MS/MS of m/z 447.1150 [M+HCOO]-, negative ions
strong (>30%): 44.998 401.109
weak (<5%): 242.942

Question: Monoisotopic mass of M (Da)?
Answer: 402.1169
Question: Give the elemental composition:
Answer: C21H23ClN2O2S
Question: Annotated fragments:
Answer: 401.109 C21H22ClN2O2S-
Question: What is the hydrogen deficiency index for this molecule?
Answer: 11
Question: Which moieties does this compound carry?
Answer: amide, thioether, benzene ring, piperidine, aryl chloride
Question: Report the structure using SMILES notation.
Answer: O=C(NCc1ccc(SC)cc1)C1CCCN(C(=O)c2ccccc2Cl)C1
Question: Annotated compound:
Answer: 1-(2-CHLOROBENZOYL)-N-{[4-(METHYLSULFANYL)PHENYL]METHYL}PIPERIDINE-3-CARBOXAMIDE
Question: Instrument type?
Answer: Orbitrap ID-X
Question: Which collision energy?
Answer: NCE 15%
